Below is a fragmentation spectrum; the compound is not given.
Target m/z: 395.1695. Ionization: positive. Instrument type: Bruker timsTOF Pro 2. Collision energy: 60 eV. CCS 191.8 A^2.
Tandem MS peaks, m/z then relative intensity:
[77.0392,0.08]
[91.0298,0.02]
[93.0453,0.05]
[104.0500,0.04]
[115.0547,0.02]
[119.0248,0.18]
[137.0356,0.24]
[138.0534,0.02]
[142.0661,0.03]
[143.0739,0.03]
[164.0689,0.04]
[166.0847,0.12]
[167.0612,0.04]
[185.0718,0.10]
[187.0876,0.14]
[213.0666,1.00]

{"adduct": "[M+H]+", "neutral_mass": "394.1617", "precursor_ion": "C19H22F3N4O2+", "fragments": "213.0666 C12H9N2O2+; 166.0847 C7H11F3N+; 164.0689 C7H9F3N+; 137.0356 C6H5N2O2+; 93.0453 C5H5N2+", "formula": "C19H21F3N4O2", "rdbe": "10", "groups": "tertiary amine; urea; benzene ring; pyridine; pyrrolidine; trifluoromethyl", "name": "1-(2-phenoxypyridin-4-yl)-3-{[1-(2,2,2-trifluoroethyl)pyrrolidin-3-yl]methyl}urea", "smiles": "O=C(NCC1CCN(CC(F)(F)F)C1)Nc1ccnc(Oc2ccccc2)c1"}
